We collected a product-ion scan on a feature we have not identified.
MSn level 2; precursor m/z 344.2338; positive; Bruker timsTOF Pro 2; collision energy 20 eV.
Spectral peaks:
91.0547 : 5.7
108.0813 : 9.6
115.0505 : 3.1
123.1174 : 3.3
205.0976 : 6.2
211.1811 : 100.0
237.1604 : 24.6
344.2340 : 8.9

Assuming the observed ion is [M+H]+, M is 344.2338 - 1.0073 = 343.2265 Da.
The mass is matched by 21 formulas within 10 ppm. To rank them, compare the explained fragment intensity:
C20H29N3O2 +1.6 ppm, 100%
C17H30FN3O3 -1.7 ppm, 96%
C17H33N3O2S -8.2 ppm, 96%
C13H26FN9O +6.1 ppm, 78%
C15H30ClN7 +4.1 ppm, 32%
With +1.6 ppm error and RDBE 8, C20H29N3O2 fits the fragments better than the alternatives.
Annotated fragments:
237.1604 C13H21N2O2+, loss of C7H9N
211.1811 C12H23N2O+, loss of C8H7NO
205.0976 C11H13N2O2+, loss of C9H17N
123.1174 C9H15+, loss of C11H15N3O2
115.0505 C4H7N2O2+, loss of C16H23N
108.0813 C7H10N+, loss of C13H20N2O2
91.0547 C7H7+, loss of C13H23N3O2; benzyl/tropylium
Spectrum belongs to 3-[(benzylcarbamoyl)amino]-N-(1-{bicyclo[2.2.1]heptan-2-yl}ethyl)propanamide (C20H29N3O2); structure given as CC(NC(=O)CCNC(=O)NCc1ccccc1)C1CC2CCC1C2.
